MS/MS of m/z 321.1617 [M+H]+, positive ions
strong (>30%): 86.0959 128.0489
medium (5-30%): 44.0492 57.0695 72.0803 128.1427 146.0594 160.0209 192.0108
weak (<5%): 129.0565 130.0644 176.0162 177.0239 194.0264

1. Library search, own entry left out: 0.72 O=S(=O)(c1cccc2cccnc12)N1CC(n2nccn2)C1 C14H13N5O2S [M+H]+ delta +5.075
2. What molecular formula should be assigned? C17H24N2O2S
3. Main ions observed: 192.0108 C9H6NO2S+, 130.0644 C9H8N+, 129.0565 C9H7N+, 128.1427 C8H18N+, 128.0489 C9H6N+, 86.0959 C5H12N+, 72.0803 C4H10N+, 57.0695 C4H9+
4. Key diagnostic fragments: 57.0695 = butyl cation
5. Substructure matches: sulfonamide, benzene ring, pyridine
6. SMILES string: CCCCN(CCCC)S(=O)(=O)c1cccc2cccnc12
7. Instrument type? Orbitrap ID-X
8. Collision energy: 60% (normalized)
